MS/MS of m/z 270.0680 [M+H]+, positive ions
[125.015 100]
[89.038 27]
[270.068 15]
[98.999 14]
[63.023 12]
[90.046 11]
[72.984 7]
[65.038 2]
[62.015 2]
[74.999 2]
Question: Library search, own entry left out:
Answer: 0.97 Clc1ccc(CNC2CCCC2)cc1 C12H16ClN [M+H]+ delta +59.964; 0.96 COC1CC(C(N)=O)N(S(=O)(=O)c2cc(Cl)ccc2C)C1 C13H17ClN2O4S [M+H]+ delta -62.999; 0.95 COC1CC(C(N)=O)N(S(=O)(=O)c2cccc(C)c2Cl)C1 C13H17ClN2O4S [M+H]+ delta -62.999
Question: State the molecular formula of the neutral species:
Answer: C16H12ClNO
Question: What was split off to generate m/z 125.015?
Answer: C9H7NO
Question: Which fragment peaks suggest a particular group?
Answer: 125.015 = chlorobenzyl
Question: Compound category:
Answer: Indoles and derivatives / N-alkylindoles
Question: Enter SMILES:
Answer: c12ccccc1c(C=O)cn2Cc1ccc(Cl)cc1
Question: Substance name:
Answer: Oncrasin-1
Question: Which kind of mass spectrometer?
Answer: Orbitrap ID-X, MSn scans merged into one pseudo-MS2
Question: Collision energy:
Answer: stepped or merged NCE 20/30/40/60
